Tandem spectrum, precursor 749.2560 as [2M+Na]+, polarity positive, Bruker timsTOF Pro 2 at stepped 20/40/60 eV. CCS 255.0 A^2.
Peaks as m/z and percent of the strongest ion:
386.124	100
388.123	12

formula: C18H22ClN3O3
fragments: 386.124 C18H22ClN3NaO3+
